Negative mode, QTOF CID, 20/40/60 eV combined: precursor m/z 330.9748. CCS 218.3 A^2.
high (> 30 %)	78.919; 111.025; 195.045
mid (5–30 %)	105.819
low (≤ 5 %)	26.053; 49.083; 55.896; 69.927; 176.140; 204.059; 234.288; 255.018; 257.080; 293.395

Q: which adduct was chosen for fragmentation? [M-H]-. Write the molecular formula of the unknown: C11H13BrN2O3S. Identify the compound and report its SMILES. O=S(N)(=O)c1cc2c(cc1Br)CCN2C(=O)CC.
